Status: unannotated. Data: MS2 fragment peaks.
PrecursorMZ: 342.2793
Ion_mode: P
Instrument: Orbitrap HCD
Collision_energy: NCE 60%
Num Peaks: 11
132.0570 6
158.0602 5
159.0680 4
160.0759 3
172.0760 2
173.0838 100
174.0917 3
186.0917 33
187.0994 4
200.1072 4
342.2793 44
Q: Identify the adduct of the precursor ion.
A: [M+H]+
Q: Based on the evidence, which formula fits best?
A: C23H35NO
Q: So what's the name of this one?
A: Dihydroevocarpine
Q: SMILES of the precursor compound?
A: CCCCCCCCCCCCCc1cc(=O)c2ccccc2n1C
Q: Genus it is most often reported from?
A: Tetradium
